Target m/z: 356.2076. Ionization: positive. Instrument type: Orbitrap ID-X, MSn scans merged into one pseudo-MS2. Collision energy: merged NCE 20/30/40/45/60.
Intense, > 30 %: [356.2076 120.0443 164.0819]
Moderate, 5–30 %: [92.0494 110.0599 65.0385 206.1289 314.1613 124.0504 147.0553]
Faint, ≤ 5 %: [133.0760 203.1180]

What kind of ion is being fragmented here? [M+H]+
Major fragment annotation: 164.0819 C8H10N3O+; 120.0443 C7H6NO+; 110.0599 C6H8NO+; 92.0494 C6H6N+; 65.0385 C5H5+
Fragment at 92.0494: C6H6N+
Name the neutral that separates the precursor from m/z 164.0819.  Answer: C11H16N2O
What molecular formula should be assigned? C19H25N5O2
What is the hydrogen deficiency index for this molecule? 10
Which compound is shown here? N,6-DIMETHYL-N-[1-(3-PROPOXYPYRAZIN-2-YL)PYRROLIDIN-3-YL]PYRIDINE-3-CARBOXAMIDE
SMILES: C(C)COc1nccnc1N1CCC(N(C)C(=O)c2ccc(C)nc2)C1
